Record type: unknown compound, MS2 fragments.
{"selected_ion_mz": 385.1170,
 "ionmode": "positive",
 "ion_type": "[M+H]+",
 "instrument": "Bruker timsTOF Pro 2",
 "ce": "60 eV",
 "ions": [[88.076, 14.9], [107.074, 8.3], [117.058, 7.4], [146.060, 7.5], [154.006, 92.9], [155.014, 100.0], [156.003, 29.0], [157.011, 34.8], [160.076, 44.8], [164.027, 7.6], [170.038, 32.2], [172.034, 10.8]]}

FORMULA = C17H21ClN2O6
SMILES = OC(=O)C(C)(COC)NC(=O)C1CC(=O)N(c2cc(Cl)ccc2OC)C1
